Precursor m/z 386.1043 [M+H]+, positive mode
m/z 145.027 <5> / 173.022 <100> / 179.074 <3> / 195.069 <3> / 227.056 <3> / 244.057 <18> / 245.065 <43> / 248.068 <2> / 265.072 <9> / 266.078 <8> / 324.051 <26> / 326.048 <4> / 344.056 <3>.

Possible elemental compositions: C11H18F2N5O6P (+1.9 ppm), C18H18F3NO3S (+2.8 ppm), C15H23Cl2F2N3S (+3.2 ppm), C24H16FNOS (+8.7 ppm); 145 CHNOPSFCl formulas within 10 ppm. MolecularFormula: C18H18F3NO3S. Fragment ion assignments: 324.051 C15H12F2NO3S+; 266.078 C17H10F2N+; 173.022 C8H4F3O+. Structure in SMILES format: CC(C)N(C(=O)c1cccc(C(F)(F)F)c1)c1ccc(S(C)(=O)=O)cc1. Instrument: Bruker timsTOF Pro 2. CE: 40 eV. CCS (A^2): 192.8.
